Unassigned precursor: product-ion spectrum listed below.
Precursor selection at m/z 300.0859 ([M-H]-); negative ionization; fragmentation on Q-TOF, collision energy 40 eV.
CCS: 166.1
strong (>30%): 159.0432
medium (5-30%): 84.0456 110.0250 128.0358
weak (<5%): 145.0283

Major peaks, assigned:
159.0432 C8H6F3-, 110.0250 C5H4NO2-, 84.0456 C4H6NO-
Which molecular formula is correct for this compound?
C14H14F3NO3
How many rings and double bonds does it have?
7
Which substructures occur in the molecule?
carboxylic acid, amide, benzene ring, trifluoromethyl
Annotated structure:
C(Cc1ccc(C(F)(F)F)cc1)NC(=O)C1CC1C(=O)O
